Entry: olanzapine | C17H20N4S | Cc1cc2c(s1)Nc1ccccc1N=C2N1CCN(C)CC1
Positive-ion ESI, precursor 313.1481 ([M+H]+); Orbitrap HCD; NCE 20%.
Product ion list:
big peaks: 256.0900 [C14H14N3S+], 313.1480 [C17H21N4S+]. mid-size peaks: 84.0807 [C5H10N+]. small peaks: 230.0745 [C12H12N3S+].
